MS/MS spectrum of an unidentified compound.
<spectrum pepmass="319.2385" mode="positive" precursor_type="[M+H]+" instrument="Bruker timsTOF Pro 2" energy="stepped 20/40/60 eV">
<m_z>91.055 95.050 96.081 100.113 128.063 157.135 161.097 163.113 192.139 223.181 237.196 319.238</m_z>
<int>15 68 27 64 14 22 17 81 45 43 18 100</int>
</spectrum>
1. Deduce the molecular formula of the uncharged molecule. C19H30N2O2
2. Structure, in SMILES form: Cc1ccc(C2CCCCCN2CC(=O)N2CCCC(C)C2)o1
